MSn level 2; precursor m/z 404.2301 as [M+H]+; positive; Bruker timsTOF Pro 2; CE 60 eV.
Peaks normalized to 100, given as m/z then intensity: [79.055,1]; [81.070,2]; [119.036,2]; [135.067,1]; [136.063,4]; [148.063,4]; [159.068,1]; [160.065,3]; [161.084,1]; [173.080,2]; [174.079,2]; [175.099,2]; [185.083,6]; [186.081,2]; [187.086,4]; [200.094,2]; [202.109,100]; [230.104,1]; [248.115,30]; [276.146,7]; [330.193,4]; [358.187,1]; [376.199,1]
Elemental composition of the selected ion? C20H30N5O4+. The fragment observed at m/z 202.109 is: C10H12N5+. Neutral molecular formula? C20H29N5O4. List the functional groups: ester, alcohol, aniline nitrogen, pyrrolidine, imidazole, pyrimidine. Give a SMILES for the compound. c12ncn(CC3(CO)CCOCC3)c1ncnc2N1CCC(C)(C(=O)OCC)C1.
